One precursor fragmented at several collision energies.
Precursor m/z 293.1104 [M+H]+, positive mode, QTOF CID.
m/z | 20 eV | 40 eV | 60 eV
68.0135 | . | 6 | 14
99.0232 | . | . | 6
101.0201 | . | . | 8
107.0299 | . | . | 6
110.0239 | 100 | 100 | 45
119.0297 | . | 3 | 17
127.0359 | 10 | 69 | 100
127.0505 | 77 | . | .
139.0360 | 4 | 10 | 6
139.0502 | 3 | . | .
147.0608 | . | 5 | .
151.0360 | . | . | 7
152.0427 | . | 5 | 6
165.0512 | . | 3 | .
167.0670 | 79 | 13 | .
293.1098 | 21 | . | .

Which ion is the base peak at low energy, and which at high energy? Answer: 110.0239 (C5H4NO2+) and 127.0359 (C7H5F2+), respectively.
Question: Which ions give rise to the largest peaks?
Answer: 167.0670 C10H9F2+, 139.0360 C8H5F2+, 127.0505 C5H7N2O2+, 127.0359 C7H5F2+, 119.0297 C8H4F+, 110.0239 C5H4NO2+, 68.0135 C3H2NO+
Question: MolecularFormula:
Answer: C15H14F2N2O2
Question: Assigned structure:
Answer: Cc1ocnc1C(=O)NCC1(c2ccc(F)cc2F)CC1
